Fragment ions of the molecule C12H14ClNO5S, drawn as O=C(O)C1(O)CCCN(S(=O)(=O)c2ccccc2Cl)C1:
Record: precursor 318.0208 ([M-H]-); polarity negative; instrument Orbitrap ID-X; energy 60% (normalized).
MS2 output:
* 63.9619;27 = O2S-
* 64.9697;25 = HO2S-
* 77.9650;482 = NO2S-
* 90.0344;243 = C6H4N-
* 126.0110;696
* 153.9962;98 = C6H4NO2S-
* 189.9727;999 = C6H5ClNO2S-
